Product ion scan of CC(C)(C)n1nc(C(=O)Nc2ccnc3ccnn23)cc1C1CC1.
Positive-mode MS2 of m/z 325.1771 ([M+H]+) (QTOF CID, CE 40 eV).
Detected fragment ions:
No., mass, Intensity, label
1, 135.0686, 13, 
2, 135.0561, 100, C7H7N2O+
3, 77.0396, 7, 
CCS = 182.2
